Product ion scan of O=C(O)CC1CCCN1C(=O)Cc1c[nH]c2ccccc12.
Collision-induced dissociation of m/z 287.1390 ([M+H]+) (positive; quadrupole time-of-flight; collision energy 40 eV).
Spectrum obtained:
70.0644 (rel. 4)
77.0397 (rel. 2)
103.0539 (rel. 7)
114.0569 (rel. 5)
130.0656 (rel. 100)
130.0864 (rel. 14)
158.0592 (rel. 4)
193.0784 (rel. 2)
